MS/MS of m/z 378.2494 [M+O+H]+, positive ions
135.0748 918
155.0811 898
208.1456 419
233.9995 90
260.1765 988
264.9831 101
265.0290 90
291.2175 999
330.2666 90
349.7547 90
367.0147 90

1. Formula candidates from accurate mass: C19H39NOS2 (-0.3 ppm), C19H31N5O2 (-1.6 ppm), C14H31F4N5O (+2.0 ppm), C17H30F3N5 (+5.2 ppm); 12 CHNOPSFCl formulas within 10 ppm
2. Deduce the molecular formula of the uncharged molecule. C19H31N5O2
3. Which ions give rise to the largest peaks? 291.2175 C16H27N4O+, 260.1765 C15H22N3O+, 208.1456 C11H18N3O+
4. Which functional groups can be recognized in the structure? methoxy; urea; piperidine; pyrimidine
5. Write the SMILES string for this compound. C1CC(N2CCCNC2=O)CCN1c1cc(COC)nc(C(C)(C)C)n1
6. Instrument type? Bruker timsTOF Pro 2
7. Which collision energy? 60 eV
8. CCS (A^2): 198.6
